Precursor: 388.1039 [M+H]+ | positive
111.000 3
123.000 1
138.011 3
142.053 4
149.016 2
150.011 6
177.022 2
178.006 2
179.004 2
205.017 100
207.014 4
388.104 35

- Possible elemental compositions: C17H17ClF3N3O2 (+1.3 ppm), C14H21Cl2F6N (+2.8 ppm), C15H19FN3O6P (-7.6 ppm), C17H16F3NO6 (+9.4 ppm), C18H23Cl2NO4 (-9.8 ppm); 148 CHNOPSFCl formulas within 10 ppm
- Assigned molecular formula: C17H17ClF3N3O2
- What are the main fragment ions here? 205.017 C10H6ClN2O+
- Connectivity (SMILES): O=C(c1cnn(-c2cccc(Cl)c2)c1)N1CCCC(O)(C(F)(F)F)CC1
- MS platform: Bruker timsTOF Pro 2
- Collision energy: 20/40/60 eV combined
- Collision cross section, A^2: 189.2
